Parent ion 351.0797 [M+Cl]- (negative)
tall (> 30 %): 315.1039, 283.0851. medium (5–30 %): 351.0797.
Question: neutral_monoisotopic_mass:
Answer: 316.1093
Question: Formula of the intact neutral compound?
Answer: C13H20N2O5S
Question: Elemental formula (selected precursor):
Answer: C13H20ClN2O5S-
Question: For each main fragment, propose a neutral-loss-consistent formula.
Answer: 315.1039 C13H19N2O5S-
Question: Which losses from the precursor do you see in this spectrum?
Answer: ClH (hydrogen chloride) to 315.1039
Question: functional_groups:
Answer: amide; sulfonamide; furan
Question: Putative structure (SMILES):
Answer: CCC1(NC(=O)c2cc(S(N)(=O)=O)c(C)o2)CCOCC1
Question: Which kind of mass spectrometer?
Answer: Orbitrap ID-X
Question: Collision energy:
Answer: 15% (normalized)
